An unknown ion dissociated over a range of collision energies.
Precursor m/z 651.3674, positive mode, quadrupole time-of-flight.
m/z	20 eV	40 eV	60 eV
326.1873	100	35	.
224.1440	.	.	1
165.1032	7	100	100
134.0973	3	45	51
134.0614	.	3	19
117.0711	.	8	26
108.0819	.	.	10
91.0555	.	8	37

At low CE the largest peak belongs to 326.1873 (C19H24N3O2+); by high CE, 165.1032 (C9H13N2O+) is largest.
Question: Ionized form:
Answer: [2M+H]+
Question: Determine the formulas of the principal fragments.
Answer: 326.1873 C19H24N3O2+, 165.1032 C9H13N2O+, 134.0973 C9H12N+, 134.0614 C8H8NO+, 117.0711 C9H9+, 108.0819 C7H10N+, 91.0555 C7H7+
Question: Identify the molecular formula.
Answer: C19H23N3O2
Question: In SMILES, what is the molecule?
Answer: CNC(=O)c1ccc(NC(=O)C(N)CCc2ccccc2)c(C)c1
